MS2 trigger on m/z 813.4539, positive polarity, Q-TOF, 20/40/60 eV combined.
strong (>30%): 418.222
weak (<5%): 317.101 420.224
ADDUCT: [2M+Na]+
NEUTRAL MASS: 395.2321
FORMULA: C22H29N5O2
PRECURSOR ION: C44H58N10NaO4+
SMILES: CCCN(C(=O)c1ccccc1NCc1cc(-c2cnn(C)c2C)no1)C(C)C
